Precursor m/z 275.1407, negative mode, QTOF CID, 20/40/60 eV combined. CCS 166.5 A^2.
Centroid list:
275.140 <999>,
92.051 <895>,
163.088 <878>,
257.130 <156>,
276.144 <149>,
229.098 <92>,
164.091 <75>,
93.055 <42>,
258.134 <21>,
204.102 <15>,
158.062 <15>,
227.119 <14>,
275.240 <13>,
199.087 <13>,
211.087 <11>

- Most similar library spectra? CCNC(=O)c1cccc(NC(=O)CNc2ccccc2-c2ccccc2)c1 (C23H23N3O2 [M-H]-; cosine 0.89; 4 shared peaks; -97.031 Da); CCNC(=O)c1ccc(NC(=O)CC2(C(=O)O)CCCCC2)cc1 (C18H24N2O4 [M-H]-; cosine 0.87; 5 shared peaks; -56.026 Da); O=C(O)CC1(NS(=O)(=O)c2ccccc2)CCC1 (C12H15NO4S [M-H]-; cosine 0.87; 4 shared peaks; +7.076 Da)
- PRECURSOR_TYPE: [M-H]-
- How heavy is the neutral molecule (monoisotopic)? 276.1474
- Formula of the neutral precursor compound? C15H20N2O3
- Any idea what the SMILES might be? CCNC(=O)c1ccccc1NC(=O)C1CCOCC1
- What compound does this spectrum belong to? N-[2-(ethylcarbamoyl)phenyl]oxane-4-carboxamide
